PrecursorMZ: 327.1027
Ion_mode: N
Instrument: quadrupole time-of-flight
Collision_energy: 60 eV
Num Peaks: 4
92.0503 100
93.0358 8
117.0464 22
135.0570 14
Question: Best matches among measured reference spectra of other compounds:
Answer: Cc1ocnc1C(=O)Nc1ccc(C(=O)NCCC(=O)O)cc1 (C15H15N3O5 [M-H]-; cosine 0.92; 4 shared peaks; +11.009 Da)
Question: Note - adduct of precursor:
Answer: [M-H]-
Question: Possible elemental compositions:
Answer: C20H18F2S (+0.8 ppm), C14H20N2O5S (+2.1 ppm), C14H20F4O2S (-6.2 ppm), C12H17ClF4N4 (+6.7 ppm), C14H21ClN4OS (-7.6 ppm); 67 CHNOPSFCl formulas within 10 ppm
Question: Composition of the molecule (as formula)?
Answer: C14H20N2O5S
Question: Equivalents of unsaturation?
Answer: 6
Question: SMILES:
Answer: CCC(C)(CC(=O)OC)NC(=O)c1ccc(S(N)(=O)=O)cc1
Question: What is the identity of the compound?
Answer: methyl 3-methyl-3-[(4-sulfamoylphenyl)formamido]pentanoate
